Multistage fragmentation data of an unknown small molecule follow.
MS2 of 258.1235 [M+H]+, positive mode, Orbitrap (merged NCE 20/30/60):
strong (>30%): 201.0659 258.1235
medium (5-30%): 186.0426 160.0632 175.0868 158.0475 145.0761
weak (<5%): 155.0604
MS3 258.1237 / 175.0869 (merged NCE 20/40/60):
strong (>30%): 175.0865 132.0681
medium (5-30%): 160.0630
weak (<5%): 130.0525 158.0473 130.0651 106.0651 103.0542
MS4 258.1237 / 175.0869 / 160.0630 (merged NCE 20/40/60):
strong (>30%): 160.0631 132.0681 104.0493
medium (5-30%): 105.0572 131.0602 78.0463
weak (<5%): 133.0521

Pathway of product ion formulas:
C14H16N3O2+, minus C4H5NO gives C10H11N2O+, minus CH3 gives C9H8N2O+
{"formula": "C14H15N3O2", "smiles": "Cn1c(=O)ccc2ccc(NC(=O)NC3CC3)cc21"}
